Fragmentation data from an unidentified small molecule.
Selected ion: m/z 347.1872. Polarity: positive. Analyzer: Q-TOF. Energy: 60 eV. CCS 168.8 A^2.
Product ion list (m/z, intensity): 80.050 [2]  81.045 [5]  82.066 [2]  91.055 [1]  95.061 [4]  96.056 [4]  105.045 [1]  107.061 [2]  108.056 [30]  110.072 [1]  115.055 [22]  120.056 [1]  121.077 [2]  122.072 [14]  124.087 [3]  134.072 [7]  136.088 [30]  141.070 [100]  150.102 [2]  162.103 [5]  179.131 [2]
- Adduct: [M+H]+
- Precursor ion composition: C21H23N4O+
- What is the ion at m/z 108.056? C5H6N3+
- Formula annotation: C21H22N4O
- double_bond_equivalents: 13
- Assigned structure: O=C(Cc1cccc2ccccc12)N1CCCN(c2cccnn2)CC1
